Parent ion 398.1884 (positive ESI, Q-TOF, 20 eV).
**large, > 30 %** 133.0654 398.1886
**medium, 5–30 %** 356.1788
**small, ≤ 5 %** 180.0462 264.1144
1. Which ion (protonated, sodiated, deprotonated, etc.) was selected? [M+H]+
2. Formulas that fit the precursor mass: C14H31N5O4S2 (-1.6 ppm), C12H25F2N9O2S (-2.2 ppm), C22H24FN3O3 (+2.4 ppm), C19H29Cl2N5 (+2.8 ppm), C10H21F6N9O (+9.6 ppm); 85 CHNOPSFCl formulas within 10 ppm
3. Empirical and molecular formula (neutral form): C22H24FN3O3
4. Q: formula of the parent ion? C22H25FN3O3+
5. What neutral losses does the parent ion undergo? C2H2O (ketene) to 356.1788
6. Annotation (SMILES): CCc1ccc(C(=O)N2CCN(C(=O)c3cc(NC(C)=O)ccc3F)CC2)cc1
